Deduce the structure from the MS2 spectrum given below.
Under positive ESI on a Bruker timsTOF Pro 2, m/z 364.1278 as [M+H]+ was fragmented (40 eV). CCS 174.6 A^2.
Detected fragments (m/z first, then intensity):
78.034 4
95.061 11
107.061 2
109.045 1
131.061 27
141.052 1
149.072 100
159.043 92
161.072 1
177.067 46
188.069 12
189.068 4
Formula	C18H16F3N3O2
Name	5-oxo-N-(pyridin-2-yl)-1-{[3-(trifluoromethyl)phenyl]methyl}pyrrolidine-3-carboxamide
Smiles	O=C(Nc1ccccn1)C1CC(=O)N(Cc2cccc(C(F)(F)F)c2)C1
